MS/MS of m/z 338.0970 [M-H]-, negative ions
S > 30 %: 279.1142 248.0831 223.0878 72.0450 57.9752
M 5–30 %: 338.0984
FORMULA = C18H17N3O2S
GROUPS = amide; aniline nitrogen; benzene ring
SMILES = CCC(=O)NC(=S)Nc1ccc(-c2nc3cc(C)ccc3o2)cc1
INSTRUMENT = Orbitrap ID-X
COLLISION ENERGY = NCE 20
